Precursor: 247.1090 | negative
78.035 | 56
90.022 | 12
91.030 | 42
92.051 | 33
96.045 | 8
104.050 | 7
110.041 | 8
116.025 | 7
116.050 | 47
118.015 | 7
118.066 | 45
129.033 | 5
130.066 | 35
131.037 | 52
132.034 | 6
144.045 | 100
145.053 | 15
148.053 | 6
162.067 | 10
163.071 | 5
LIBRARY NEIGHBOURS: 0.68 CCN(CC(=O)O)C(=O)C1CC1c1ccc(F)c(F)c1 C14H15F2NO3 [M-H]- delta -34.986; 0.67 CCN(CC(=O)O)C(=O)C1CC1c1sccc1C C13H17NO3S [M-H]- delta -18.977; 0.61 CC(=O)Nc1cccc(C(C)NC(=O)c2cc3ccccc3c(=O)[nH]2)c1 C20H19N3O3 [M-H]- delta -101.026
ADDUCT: [M-H]-
NEUTRAL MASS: 248.1161
FORMULA: C13H16N2O3
SMILES: CC(C(=O)O)N(C)C(=O)C1CC1c1cccnc1
INSTRUMENT: Bruker timsTOF Pro 2
COLLISION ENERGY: 40 eV
CCS: 159.1
